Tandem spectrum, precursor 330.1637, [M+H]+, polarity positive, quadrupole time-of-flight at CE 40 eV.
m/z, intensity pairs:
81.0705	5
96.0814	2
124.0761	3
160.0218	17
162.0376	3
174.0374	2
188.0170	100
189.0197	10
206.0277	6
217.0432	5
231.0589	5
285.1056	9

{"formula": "C18H23N3OS", "name": "N,N-dimethyl-1-(4-phenyl-1,3-thiazole-2-carbonyl)azepan-4-amine", "smiles": "CN(C)C1CCCN(C(=O)c2nc(-c3ccccc3)cs2)CC1"}
